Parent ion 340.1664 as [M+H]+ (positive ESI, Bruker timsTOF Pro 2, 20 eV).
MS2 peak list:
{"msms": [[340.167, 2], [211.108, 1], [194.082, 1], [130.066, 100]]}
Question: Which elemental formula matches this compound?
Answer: C19H21N3O3
Question: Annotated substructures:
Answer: amide, imide, benzene ring, indole
Question: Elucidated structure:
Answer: O=C(CN1C(=O)C2CCCCC2C1=O)NCc1cc2ccccc2[nH]1
